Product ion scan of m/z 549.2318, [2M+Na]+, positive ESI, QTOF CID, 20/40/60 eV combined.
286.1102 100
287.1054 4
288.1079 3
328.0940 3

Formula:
C12H17N5S
Fragment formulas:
286.1102 C12H17N5NaS+
Canonical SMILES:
n1nc(SC(CC)CC)n(C)c1-c1cnccn1
Molecule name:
2-[4-methyl-5-(pentan-3-ylsulfanyl)-4H-1,2,4-triazol-3-yl]pyrazine
